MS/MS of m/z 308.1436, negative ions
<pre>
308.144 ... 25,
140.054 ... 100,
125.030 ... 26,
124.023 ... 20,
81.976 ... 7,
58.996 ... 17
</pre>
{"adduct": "[M-H]-", "candidate_formulas": "C15H23N3O2S (-0.7 ppm), C13H17F2N7 (-1.5 ppm), C10H24ClN7S (+2.1 ppm); 13 CHNOPSFCl formulas within 5 ppm", "formula": "C15H23N3O2S", "smiles": "C(C)(C)(C)c1csc(C(C)NC(=O)C2CCCC(=O)N2)n1", "instrument": "Orbitrap ID-X, MSn scans merged into one pseudo-MS2", "collision_energy": "stepped or merged NCE 20/40/45/60"}
